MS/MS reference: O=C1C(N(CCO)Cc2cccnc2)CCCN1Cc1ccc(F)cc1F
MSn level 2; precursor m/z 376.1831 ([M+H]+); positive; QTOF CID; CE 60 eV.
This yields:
strong (>30%): 127.0358 [C7H5F2+] 92.0498 [C6H6N+]
medium (5-30%): 94.0655 [C6H8N+] 65.0387 [C5H5+]
weak (<5%): 196.0943 [C11H12F2N+] 112.0762 [C6H10NO+] 84.0808 [C5H10N+]
CCS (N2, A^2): 186.8
